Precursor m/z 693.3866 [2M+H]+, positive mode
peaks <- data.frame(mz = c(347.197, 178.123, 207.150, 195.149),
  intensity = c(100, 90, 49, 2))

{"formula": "C19H26N2O4", "rdbe": "8", "smiles": "COC(=O)c1cc(CNC(=O)N2CC3CC4CC(C3)CC2C4)oc1C", "instrument": "Bruker timsTOF Pro 2", "collision_energy": "40 eV", "ccs": "253.2"}
